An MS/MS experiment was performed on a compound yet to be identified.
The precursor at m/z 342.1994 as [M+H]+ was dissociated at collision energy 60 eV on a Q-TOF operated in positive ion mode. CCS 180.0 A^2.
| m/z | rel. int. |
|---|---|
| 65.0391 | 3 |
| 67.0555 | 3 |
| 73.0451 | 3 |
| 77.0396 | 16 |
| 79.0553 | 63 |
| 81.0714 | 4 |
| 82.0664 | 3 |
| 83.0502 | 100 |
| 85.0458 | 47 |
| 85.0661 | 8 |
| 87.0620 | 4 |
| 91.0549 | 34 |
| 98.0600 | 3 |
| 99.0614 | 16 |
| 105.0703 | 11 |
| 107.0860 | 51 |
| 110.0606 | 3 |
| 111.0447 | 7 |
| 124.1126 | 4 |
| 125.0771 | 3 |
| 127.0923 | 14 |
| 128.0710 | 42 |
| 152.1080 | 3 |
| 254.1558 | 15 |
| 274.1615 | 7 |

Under [M+H]+, neutral M equals 342.1994 - 1.0073 = 341.1921 Da.
Searched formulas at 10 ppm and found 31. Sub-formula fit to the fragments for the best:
C18H29FNO2P +0.4 ppm, 58%
C17H25F2N3O2 +1.9 ppm, 58%
C20H24FN3O +5.2 ppm, 49%
Result: C17H25F2N3O2 (+1.9 ppm, RDBE 6). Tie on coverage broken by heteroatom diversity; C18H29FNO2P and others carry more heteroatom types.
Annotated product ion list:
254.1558 C14H21FNO2+, loss of C3H5FN2
128.0710 C6H10NO2+, loss of C11H16F2N2
127.0923 C8H12F+, loss of C9H14FN3O2
107.0860 C8H11+, loss of C9H15F2N3O2
105.0703 C8H9+, loss of C9H17F2N3O2
99.0614 C6H8F+, loss of C11H18FN3O2
85.0661 C5H9O+, loss of C12H17F2N3O
85.0458 C5H6F+, loss of C12H20FN3O2
83.0502 C5H7O+, loss of C12H19F2N3O
We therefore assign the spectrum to O=C(NCCC1CCC(F)(F)CC1)C1OCCC1Cn1cccn1, a compound of formula C17H25F2N3O2.
